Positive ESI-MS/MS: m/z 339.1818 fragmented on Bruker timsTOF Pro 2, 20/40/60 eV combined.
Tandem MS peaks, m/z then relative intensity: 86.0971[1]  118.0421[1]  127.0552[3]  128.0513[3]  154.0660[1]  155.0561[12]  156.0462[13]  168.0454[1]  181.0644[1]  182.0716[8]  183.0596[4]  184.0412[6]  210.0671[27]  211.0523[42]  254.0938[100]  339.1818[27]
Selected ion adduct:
[M+H]+
Composition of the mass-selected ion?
C19H23N4O2+
Suggest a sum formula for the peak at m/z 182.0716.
C11H8N3+
Going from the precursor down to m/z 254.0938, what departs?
C5H11N
Formula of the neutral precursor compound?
C19H22N4O2
How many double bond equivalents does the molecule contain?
11
Groups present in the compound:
amide, tertiary amine, benzene ring, furan, pyrazole
Tentative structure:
CCN(CCNC(=O)c1c[nH]nc1-c1cc2ccccc2o1)C1CC1
